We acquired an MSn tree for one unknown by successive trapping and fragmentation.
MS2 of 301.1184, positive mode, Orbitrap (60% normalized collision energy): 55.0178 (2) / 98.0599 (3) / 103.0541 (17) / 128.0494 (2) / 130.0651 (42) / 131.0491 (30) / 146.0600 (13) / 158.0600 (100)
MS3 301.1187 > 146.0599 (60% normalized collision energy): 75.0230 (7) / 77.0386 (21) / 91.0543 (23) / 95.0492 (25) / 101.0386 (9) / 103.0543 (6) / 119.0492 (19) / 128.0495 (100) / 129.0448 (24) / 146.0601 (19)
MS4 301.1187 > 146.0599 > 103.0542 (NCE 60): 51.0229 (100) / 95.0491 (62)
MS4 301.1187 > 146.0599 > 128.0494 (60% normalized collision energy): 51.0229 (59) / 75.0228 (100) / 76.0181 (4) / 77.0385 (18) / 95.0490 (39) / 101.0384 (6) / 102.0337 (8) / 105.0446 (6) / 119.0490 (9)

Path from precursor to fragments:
C16H17N2O4+ -(C7H9NO3)-> C9H8NO+ -(CHNO)-> C8H7+
C16H17N2O4+ -(C7H9NO3)-> C9H8NO+ -(H2O)-> C9H6N+
Q: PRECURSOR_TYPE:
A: [M+H]+
Q: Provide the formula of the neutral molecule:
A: C16H16N2O4
Q: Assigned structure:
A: c1[nH]c(=O)c2ccccc2c1CNC(=O)C1CCC1C(=O)O
